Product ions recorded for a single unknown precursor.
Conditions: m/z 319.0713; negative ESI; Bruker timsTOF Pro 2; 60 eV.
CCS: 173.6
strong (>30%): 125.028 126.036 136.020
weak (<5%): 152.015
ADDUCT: [M-H]-
FORMULA: C13H12F4N2O3
GROUPS: amide; lactam; phenol; benzene ring; trifluoromethyl; aryl fluoride
SMILES: O=C(Nc1cc(F)ccc1O)C1CC(=O)N(CC(F)(F)F)C1
